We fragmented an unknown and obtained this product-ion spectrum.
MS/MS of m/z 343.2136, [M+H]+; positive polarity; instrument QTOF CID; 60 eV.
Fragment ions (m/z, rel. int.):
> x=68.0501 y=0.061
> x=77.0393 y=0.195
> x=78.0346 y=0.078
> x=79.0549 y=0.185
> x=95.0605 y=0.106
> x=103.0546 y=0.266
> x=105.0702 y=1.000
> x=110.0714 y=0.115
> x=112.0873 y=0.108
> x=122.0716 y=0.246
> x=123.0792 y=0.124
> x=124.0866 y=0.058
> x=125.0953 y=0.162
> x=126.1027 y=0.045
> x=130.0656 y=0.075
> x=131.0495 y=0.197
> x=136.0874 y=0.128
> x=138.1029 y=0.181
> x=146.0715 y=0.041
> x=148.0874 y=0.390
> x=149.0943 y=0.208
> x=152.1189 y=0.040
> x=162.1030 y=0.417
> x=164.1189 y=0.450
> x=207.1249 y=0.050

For [M+H]+ the neutral molecule weighs 343.2136 - 1.0073 = 342.2063.
33 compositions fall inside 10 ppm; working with C19H26N4O2 (+2.2 ppm; RDBE 9).
Diagnostic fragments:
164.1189 C9H14N3+, loss of C10H13NO2
162.1030 C9H12N3+, loss of C10H15NO2
148.0874 C8H10N3+, loss of C11H17NO2
131.0495 C9H7O+, loss of C10H20N4O
122.0716 C6H8N3+, loss of C13H19NO2
105.0702 C8H9+, loss of C11H18N4O2
103.0546 C8H7+, loss of C11H20N4O2
79.0549 C6H7+, loss of C13H20N4O2
77.0393 C6H5+, loss of C13H22N4O2; phenyl
Substructure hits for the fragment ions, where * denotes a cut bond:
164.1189 *C1CCc2nc(C(C)C)nn2C1
162.1030 *C1CCc2nc(C(C)C)nn2C1
131.0495 *Cc1cccc(CC(*)=O)c1
105.0702 *Cc1cccc(C*)c1
Identification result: 2-[3-(methoxymethyl)phenyl]-N-[2-(propan-2-yl)-5H,6H,7H,8H-[1,2,4]triazolo[1,5-a]pyridin-6-yl]acetamide (C19H26N4O2) with SMILES COCc1cccc(CC(=O)NC2CCc3nc(C(C)C)nn3C2)c1.
